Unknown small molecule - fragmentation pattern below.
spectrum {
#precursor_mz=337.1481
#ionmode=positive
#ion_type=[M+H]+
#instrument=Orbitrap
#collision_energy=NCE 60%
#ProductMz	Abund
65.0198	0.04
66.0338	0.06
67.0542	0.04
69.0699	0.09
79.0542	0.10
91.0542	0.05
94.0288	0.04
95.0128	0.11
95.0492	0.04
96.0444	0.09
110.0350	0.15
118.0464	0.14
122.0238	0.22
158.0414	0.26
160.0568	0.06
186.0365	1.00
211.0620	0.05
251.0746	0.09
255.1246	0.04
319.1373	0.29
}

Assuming [M+H]+, what neutral mass results? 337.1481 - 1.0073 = 336.1408 Da.
Of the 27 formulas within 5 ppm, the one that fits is C16H18F2N4O2 (+3.1 ppm, RDBE 9).
Candidate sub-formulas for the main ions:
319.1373 C16H17F2N4O+, loss of water (H2O)
186.0365 C8H6F2NO2+, loss of C8H13N3
158.0414 C7H6F2NO+, loss of C9H13N3O
122.0238 C6H4NO2+, loss of C10H15F2N3
110.0350 C4H4N3O+, loss of C12H15F2NO
96.0444 C5H6NO+, loss of C11H13F2N3O
69.0699 C5H9+, loss of C11H10F2N4O2
Pieces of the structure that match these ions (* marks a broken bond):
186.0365 *C(=O)c1ccc(OCC(F)F)nc1
158.0414 *c1ccc(OCC(F)F)nc1
122.0238 *Oc1ccc(C(*)=O)cn1
110.0350 *C(=O)Nc1cc(*)[nH]n1
Structure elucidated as O=C(Nc1cc(C2CCCC2)[nH]n1)c1ccc(OCC(F)F)nc1; its formula is C16H18F2N4O2.
